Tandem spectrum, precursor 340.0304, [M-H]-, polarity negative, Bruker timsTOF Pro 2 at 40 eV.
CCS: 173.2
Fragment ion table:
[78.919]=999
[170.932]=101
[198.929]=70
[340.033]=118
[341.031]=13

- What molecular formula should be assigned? C13H16BrN3O3
- Which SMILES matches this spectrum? CN1CCN(C(=O)c2c[nH]c(=O)c(Br)c2)C(C)(C)C1=O
